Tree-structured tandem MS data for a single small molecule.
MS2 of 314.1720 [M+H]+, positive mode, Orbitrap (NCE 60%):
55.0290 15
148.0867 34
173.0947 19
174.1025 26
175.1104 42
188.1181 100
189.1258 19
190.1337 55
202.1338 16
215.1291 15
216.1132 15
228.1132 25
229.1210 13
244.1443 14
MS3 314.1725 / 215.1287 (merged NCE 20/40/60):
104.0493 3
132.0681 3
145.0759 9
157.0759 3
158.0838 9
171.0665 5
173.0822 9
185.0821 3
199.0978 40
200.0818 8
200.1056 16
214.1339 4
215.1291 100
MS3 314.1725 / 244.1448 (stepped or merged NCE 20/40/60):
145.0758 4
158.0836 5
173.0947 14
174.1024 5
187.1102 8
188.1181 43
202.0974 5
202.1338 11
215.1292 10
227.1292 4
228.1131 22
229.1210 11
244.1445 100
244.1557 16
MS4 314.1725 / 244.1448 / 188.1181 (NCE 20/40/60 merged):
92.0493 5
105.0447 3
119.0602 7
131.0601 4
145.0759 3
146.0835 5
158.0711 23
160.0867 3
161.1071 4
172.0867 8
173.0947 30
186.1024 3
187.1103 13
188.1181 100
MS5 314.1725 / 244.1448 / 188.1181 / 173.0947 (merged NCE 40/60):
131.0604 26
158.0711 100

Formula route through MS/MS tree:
C15H20N7O+, minus CH2N4 gives C14H18N3O+, minus C3H4O gives C11H14N3+, minus CH3 gives C10H11N3+
FORMULA	C15H19N7O
SMILES	CC(C)c1nc2cc(NC(=O)CCn3cnnn3)ccc2n1C
